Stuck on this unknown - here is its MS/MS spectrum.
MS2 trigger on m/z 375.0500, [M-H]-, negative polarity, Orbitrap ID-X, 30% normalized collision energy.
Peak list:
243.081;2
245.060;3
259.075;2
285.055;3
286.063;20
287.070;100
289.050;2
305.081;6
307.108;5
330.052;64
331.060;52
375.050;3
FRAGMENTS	331.060 C20H11O5-; 330.052 C20H10O5-; 287.070 C19H11O3-; 286.063 C19H10O3-; 285.055 C19H9O3-
NEUTRAL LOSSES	CO2 (carbon dioxide) to 331.060
FORMULA	C21H12O7
CLASS	1-benzopyrans
SMILES	O=C(O)c1ccc2c(c1)C1(OC2=O)c2ccc(O)cc2Oc2cc(O)ccc21
NAME	6-Carboxyfluorescein
